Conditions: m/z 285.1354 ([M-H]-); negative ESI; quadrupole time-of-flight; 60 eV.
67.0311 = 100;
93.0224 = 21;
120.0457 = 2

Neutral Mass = 286.1430
Formula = C15H18N4O2
Rdbe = 9
Smiles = O=C(NCCn1ccnc1)c1ccnc(OC2CCC2)c1
